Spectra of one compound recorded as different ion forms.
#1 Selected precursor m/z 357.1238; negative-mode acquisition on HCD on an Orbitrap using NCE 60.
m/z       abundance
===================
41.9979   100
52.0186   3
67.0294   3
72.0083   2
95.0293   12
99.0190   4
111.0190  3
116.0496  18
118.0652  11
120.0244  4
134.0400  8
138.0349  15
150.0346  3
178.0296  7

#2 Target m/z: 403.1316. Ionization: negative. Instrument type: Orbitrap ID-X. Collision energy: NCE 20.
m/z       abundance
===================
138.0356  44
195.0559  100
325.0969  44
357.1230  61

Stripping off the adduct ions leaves 358.1311 from 357.1238 as [M-H]-, 358.1334 from 403.1316 as [M+HCOO]-.
Formula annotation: C19H19FN2O4. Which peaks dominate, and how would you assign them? from the [M-H]- precursor, 134.0400 C8H5FN-, 118.0652 C8H8N-, 116.0496 C8H6N-, 95.0293 C6H4F-, 41.9979 CNO-. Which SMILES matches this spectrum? COC(=O)C(Cc1ccccc1)NC(=O)CNC(=O)c1ccc(F)cc1.
